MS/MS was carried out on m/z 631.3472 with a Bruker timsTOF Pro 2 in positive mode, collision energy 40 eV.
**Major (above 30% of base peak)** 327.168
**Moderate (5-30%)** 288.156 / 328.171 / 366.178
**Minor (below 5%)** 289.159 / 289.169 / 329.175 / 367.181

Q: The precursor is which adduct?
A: [2M+Na]+
Q: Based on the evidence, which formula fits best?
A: C17H24N2O3
Q: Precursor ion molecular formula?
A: C34H48N4NaO6+
Q: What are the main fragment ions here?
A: 327.168 C17H24N2NaO3+
Q: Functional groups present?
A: methoxy; urea; benzene ring; morpholine
Q: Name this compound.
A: 3-cyclopropyl-N-[(4-methoxy-3-methylphenyl)methyl]morpholine-4-carboxamide
Q: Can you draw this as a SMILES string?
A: COc1ccc(CNC(=O)N2CCOCC2C2CC2)cc1C
